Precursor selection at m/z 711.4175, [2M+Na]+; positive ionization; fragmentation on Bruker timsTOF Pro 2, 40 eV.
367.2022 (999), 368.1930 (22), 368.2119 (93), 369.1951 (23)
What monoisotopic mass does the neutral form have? 344.2134
Provide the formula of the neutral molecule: C17H32N2O3S
